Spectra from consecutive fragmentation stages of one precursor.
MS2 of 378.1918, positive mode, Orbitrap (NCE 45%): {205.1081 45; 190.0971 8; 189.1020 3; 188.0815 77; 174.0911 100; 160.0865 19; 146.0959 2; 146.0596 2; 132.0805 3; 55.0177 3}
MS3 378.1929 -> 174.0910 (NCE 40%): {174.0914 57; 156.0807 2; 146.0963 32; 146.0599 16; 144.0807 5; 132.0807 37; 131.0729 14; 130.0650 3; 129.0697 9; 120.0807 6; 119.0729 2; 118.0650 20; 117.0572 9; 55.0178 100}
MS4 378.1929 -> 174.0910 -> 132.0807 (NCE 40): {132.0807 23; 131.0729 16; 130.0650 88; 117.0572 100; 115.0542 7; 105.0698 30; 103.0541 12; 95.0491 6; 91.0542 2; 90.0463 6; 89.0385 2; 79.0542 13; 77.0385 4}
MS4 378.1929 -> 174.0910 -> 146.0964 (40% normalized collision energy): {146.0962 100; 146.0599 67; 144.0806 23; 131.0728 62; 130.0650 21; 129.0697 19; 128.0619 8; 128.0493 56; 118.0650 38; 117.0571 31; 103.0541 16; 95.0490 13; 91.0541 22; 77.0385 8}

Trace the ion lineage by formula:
C21H24N5O2+ -(C10H12N4O)-> C11H12NO+ -(C2H2O)-> C9H10N+
C21H24N5O2+ -(C10H12N4O)-> C11H12NO+ -(CO)-> C10H12N+
- Adduct: [M+H]+
- What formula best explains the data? C21H23N5O2
- Report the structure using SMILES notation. Cc1nc2c(cc1C(=O)NC(C)c1ccc3c(c1)CCC(=O)N3)c(C)nn2C
